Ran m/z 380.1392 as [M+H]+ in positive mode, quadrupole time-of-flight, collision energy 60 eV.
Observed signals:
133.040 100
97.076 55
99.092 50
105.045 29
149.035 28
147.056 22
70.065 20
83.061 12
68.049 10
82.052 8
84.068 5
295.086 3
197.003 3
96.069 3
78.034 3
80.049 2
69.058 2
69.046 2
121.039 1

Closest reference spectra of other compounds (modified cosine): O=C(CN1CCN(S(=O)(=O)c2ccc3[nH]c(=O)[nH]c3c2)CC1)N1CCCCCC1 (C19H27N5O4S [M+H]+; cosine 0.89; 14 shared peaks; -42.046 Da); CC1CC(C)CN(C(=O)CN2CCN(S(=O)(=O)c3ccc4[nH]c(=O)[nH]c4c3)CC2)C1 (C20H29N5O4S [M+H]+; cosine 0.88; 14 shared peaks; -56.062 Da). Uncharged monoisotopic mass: 379.1314. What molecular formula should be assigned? C16H21N5O4S. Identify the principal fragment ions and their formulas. 133.040 C7H5N2O+, 99.092 C5H11N2+, 97.076 C5H9N2+. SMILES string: O=C(CN1CCN(S(=O)(=O)c2ccc3[nH]c(=O)[nH]c3c2)CC1)NC1CC1.
